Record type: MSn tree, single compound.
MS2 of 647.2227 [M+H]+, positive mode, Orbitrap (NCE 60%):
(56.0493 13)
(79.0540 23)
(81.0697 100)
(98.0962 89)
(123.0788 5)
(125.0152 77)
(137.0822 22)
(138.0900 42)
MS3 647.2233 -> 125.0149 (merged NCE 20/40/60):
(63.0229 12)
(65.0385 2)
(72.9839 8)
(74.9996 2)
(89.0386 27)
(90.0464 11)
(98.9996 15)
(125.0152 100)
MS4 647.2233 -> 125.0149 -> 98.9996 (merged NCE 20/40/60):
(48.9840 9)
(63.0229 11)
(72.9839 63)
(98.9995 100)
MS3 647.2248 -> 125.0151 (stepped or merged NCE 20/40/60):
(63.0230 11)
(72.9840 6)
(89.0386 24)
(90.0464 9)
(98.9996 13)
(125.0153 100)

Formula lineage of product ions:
C30H40ClN6O4S2+ -(C23H34N6O4S2)-> C7H6Cl+ -(C2H2)-> C5H4Cl+
- what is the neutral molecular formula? C30H39ClN6O4S2
- Top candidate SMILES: CNc1nccc(CN(C2CCC(N)CC2)S(=O)(=O)c2ccc(S(=O)(=O)N(Cc3ccc(Cl)cc3)C3CCCC3)cc2)n1
- Known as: Deltasonamide 2
